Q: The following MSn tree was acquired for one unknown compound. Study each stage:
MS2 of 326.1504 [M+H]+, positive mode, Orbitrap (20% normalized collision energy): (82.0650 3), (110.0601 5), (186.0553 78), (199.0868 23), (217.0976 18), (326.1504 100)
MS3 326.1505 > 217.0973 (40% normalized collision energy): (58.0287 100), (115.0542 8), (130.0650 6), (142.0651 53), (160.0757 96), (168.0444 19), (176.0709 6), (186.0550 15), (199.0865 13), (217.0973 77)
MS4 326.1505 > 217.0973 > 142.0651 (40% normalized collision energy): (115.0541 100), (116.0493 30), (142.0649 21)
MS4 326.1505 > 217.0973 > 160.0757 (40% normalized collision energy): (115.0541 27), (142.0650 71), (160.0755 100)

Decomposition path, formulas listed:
C18H20N3O3+ -(C6H7NO)-> C12H13N2O2+ -(C2H5NO2)-> C10H8N+
C18H20N3O3+ -(C6H7NO)-> C12H13N2O2+ -(C2H3NO)-> C10H10NO+
- Identify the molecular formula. C18H19N3O3
- Write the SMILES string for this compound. CCc1nocc1CN(C)C(=O)c1ccc2c(C)cc(=O)[nH]c2c1
